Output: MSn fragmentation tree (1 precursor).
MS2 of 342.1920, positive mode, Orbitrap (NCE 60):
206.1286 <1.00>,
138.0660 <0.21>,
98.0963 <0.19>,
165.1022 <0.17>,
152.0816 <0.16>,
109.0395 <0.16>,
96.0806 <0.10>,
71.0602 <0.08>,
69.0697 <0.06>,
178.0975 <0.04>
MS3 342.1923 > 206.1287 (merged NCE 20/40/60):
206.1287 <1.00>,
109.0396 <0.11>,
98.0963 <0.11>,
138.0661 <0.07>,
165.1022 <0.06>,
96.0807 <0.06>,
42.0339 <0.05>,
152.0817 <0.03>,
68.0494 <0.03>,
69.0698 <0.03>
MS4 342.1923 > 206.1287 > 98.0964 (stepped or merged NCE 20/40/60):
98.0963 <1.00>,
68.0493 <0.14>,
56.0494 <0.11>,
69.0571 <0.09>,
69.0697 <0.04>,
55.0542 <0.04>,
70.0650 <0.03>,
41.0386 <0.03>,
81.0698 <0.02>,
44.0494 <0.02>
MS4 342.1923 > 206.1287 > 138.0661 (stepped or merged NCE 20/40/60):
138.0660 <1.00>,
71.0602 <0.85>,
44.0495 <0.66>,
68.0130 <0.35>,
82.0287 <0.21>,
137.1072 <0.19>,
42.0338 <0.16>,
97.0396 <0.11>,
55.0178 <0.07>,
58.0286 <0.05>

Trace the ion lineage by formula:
C18H24N5O2+ -(C7H8N2O)-> C11H16N3O+ -(C5H4N2O)-> C6H12N+
C18H24N5O2+ -(C7H8N2O)-> C11H16N3O+ -(C5H8)-> C6H8N3O+
Q: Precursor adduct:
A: [M+H]+
Q: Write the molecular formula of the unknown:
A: C18H23N5O2
Q: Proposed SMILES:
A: Cn1cnc(N2CCC(COc3cc(C4CC4)ncn3)CC2)cc1=O
